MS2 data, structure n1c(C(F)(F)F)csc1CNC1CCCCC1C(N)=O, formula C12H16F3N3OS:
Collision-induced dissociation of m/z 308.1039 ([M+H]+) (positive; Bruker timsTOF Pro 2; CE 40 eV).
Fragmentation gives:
mz = [81.070, 165.994, 109.065, 138.092, 110.097, 79.055, 153.994, 155.119, 126.092, 247.053, 95.050, 133.987, 93.070, 95.086, 96.081, 94.065]
relInt = [100, 86, 80, 68, 50, 25, 19, 13, 8, 8, 8, 7, 6, 6, 6, 5]
ion = ["C6H9+", "C5H3F3NS+", "C7H9O+", "C8H12NO+", "C7H12N+", "C6H7+", "C4H3F3NS+", "C8H15N2O+", "C7H12NO+", "C10H10F3N2S+", "C6H7O+", "C4H2F2NS+", "C7H9+", "C7H11+", "C6H10N+", "C6H8N+"]
Collision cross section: 165.7
